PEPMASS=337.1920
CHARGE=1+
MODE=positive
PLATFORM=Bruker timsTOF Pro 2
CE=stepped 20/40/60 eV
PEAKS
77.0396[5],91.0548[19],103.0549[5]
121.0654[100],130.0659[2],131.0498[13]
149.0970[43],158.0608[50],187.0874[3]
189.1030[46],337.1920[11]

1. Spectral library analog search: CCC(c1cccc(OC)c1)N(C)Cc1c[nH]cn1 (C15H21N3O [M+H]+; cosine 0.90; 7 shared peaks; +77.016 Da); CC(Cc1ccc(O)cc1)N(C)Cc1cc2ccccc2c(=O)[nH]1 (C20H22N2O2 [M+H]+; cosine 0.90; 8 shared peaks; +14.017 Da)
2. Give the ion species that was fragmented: [M+H]+
3. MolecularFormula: C21H24N2O2
4. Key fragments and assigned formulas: 189.1030 C11H13N2O+; 158.0608 C10H8NO+; 121.0654 C8H9O+
5. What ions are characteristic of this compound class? 91.0548 = benzyl/tropylium, 77.0396 = phenyl
6. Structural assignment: CCC(c1cccc(OC)c1)N(C)Cc1cc2ccccc2c(=O)[nH]1
7. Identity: 3-({[1-(3-methoxyphenyl)propyl](methyl)amino}methyl)-1,2-dihydroisoquinolin-1-one
